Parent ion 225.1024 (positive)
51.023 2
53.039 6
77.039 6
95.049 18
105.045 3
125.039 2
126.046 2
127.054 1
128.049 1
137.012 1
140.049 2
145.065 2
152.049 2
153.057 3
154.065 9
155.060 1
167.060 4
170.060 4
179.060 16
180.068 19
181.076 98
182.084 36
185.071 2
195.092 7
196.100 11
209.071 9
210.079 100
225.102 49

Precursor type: [M]+. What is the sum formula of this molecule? C14H13N2O+. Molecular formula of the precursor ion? C14H13N2O+. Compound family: Organoheterocyclic compounds > Diazanaphthalenes > Benzodiazines. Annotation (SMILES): COc1cccc2c1nc1ccccc1[n+]2C. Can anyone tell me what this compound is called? 1-methoxy-5-methylphenazin-5-ium. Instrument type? Orbitrap ID-X, MSn scans merged into one pseudo-MS2. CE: stepped or merged NCE 20/40/45/60.
